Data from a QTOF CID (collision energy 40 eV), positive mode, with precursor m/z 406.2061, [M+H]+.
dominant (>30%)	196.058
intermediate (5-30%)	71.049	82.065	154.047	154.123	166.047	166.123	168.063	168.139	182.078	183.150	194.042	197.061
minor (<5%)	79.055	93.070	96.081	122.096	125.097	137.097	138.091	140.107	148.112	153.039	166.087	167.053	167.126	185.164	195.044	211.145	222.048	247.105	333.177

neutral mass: 405.1976
formula: C20H25F2N5O2
precursor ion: C20H26F2N5O2+
fragments: 183.150 C10H19N2O+; 168.139 C10H18NO+; 166.123 C10H16NO+; 154.123 C9H16NO+; 82.065 C5H8N+
smiles: Cc1c(C(=O)N2CCC(C3OCCCC3N)CC2)nnn1-c1ccc(F)c(F)c1
